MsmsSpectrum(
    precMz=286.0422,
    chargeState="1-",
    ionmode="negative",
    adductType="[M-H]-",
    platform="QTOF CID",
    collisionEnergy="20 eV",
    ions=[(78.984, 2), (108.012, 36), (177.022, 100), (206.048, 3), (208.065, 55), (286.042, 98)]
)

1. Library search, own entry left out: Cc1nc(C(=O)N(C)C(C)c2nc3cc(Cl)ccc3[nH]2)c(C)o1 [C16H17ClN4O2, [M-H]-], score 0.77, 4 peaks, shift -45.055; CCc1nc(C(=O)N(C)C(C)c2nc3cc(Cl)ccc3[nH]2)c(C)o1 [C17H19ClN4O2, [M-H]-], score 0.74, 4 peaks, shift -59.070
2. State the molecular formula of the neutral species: C11H14ClN3O2S
3. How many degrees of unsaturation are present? 6
4. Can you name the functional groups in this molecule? sulfonamide; benzene ring; imidazole; aryl chloride
5. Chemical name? N-[1-(5-chloro-1H-1,3-benzodiazol-2-yl)ethyl]-N-methylmethanesulfonamide
6. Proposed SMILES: CC(c1nc2cc(Cl)ccc2[nH]1)N(C)S(C)(=O)=O
